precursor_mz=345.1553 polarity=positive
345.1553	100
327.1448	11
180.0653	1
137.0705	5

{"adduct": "[M+H]+", "formula": "C17H20N4O4", "smiles": "COc1cc(NC(=O)c2cc(N3CCOCC3)ncn2)cc(OC)c1", "instrument": "Orbitrap ID-X", "collision_energy": "20% (normalized)"}
